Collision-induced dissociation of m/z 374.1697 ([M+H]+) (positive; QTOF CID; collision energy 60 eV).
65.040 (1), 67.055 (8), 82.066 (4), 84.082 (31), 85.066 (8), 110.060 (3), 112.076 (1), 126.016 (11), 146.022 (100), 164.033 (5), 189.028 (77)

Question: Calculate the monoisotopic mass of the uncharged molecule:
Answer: 373.1613
Question: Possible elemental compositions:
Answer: C17H22F3N3O3 (+2.9 ppm), C13H21F2N9S (+4.2 ppm), C15H27N5O2S2 (+4.8 ppm); 74 CHNOPSFCl formulas within 10 ppm
Question: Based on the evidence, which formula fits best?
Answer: C17H22F3N3O3
Question: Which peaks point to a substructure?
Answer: 84.082 = tetrahydropyridinium (piperidine type)
Question: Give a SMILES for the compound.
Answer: O=C(Nc1cc(C(F)(F)F)ccn1)N1CCC(OCC2CCCO2)CC1
